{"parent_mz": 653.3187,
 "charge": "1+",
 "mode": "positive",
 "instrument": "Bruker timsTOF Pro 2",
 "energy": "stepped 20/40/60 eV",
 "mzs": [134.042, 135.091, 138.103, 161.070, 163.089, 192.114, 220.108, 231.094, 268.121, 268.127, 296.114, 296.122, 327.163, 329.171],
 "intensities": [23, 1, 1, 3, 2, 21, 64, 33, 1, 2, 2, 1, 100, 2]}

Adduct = [2M+H]+
Formula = C15H20F2N4O2
Name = (4S,5S)-4-(3,3-difluoropyrrolidine-1-carbonyl)-5-(1,5-dimethyl-1H-pyrazol-4-yl)-1-methylpyrrolidin-2-one
Smiles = Cc1c(C2C(C(=O)N3CCC(F)(F)C3)CC(=O)N2C)cnn1C
